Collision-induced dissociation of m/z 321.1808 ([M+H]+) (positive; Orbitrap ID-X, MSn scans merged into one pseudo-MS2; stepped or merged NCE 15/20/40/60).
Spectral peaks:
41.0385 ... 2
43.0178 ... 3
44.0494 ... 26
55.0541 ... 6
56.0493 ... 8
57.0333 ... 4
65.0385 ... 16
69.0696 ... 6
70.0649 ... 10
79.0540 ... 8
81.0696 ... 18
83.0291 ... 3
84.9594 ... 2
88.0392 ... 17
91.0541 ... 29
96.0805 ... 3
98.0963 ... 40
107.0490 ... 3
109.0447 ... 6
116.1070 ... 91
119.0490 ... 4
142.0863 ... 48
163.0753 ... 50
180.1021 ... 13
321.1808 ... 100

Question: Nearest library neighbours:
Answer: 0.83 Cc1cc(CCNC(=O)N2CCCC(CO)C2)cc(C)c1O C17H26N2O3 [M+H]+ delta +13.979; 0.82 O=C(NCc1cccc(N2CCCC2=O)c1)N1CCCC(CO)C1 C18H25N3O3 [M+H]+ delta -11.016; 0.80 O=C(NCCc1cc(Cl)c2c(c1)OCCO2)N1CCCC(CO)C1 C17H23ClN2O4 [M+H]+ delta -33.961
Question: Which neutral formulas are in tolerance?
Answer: C17H24N2O4 (-0.3 ppm), C17H30ClFS (-1.7 ppm), C12H25ClN6O2 (+2.4 ppm), C11H25N6O3P (+3.0 ppm); 12 CHNOPSFCl formulas within 5 ppm
Question: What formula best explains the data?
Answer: C17H24N2O4
Question: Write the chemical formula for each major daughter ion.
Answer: 163.0753 C10H11O2+; 142.0863 C7H12NO2+; 116.1070 C6H14NO+; 98.0963 C6H12N+; 91.0541 C7H7+
Question: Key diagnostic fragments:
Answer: 91.0541 = benzyl/tropylium
Question: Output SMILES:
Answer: O=C(NCCc1ccc2c(c1)OCCO2)N1CCCC(CO)C1
